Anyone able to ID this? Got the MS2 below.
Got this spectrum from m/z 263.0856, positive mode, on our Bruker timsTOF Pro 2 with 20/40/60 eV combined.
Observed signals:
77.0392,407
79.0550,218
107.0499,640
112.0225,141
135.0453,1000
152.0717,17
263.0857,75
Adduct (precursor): [M+H]+
Formula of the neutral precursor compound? C13H14N2O2S
Elucidated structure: CC(NC(=O)c1ccoc1C1CC1)c1nccs1
